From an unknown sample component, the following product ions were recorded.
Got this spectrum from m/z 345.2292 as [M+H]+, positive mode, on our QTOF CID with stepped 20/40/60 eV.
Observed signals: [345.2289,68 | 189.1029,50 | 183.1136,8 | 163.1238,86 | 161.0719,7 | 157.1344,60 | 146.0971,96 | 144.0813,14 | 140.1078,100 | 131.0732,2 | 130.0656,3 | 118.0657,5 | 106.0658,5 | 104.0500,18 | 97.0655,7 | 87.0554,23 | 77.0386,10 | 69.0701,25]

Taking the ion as [M+H]+, the neutral mass is 345.2292 - 1.0073 = 344.2219 Da.
Mass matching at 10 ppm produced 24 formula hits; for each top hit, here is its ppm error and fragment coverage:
C19H28N4O2 +2.0 ppm, 100%
C9H26F2N10O2 +3.2 ppm, 68%
C12H25FN10O +6.5 ppm, 84%
Scoring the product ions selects C19H28N4O2 (mass error +2.0 ppm, RDBE 8).
The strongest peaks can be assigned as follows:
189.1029 C11H13N2O+, loss of C8H16N2O
163.1238 C10H15N2+, loss of C9H14N2O2
157.1344 C8H17N2O+, loss of C11H12N2O
146.0971 C10H12N+, loss of C9H17N3O2
140.1078 C8H14NO+, loss of C11H15N3O
Product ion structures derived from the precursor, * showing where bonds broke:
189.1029 *C(=O)NC1CCN(c2ccccc2)C1
163.1238 *NC1CCN(c2ccccc2)C1
157.1344 *NCCNC(=O)C1CCCC1
146.0971 *C1CCN(c2ccccc2)C1
Identified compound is N-(2-{[(1-phenylpyrrolidin-3-yl)carbamoyl]amino}ethyl)cyclopentanecarboxamide; C19H28N4O2; O=C(NCCNC(=O)C1CCCC1)NC1CCN(c2ccccc2)C1
